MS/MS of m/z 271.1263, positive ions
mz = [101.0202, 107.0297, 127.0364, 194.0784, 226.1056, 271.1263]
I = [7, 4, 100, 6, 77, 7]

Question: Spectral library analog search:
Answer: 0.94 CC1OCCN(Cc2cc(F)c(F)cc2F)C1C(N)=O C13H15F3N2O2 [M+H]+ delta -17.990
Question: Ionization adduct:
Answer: [M+H]+
Question: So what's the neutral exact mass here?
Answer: 270.1180
Question: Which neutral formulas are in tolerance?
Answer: C8H22N4O2S2 (+2.2 ppm), C13H16F2N2O2 (+3.8 ppm), C8H17ClF2N6 (+7.0 ppm), C9H23N2O3PS (+8.6 ppm); 22 CHNOPSFCl formulas within 10 ppm
Question: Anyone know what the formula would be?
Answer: C13H16F2N2O2
Question: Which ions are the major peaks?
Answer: 226.1056 C12H14F2NO+, 194.0784 C11H10F2N+, 127.0364 C7H5F2+
Question: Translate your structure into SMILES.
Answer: COC1CC(C(N)=O)N(Cc2ccc(F)c(F)c2)C1
Question: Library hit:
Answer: (2S,4S)-1-[(3,4-difluorophenyl)methyl]-4-methoxypyrrolidine-2-carboxamide
Question: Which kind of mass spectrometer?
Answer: Bruker timsTOF Pro 2
Question: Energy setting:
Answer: stepped 20/40/60 eV
Question: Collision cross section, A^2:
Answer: 157.6
